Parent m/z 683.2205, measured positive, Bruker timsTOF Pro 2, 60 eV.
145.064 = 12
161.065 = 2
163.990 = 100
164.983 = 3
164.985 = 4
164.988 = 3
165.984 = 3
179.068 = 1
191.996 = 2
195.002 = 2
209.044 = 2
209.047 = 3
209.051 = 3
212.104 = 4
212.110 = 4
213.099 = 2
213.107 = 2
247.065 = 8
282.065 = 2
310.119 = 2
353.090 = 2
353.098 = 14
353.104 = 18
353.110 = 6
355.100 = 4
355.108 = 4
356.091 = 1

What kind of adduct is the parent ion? [2M+Na]+
Formula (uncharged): C16H18N4O2S
Precursor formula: C32H36N8NaO4S2+
Annotated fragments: 353.104 C16H18N4NaO2S+, 212.104 C12H15NNaO+, 163.990 C4H3N3NaOS+, 145.064 C10H9O+
Substructures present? urea, benzene ring, furan
Structure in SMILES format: CCN(C(=O)Nc1nnc(C)s1)C(C)c1cc2ccccc2o1
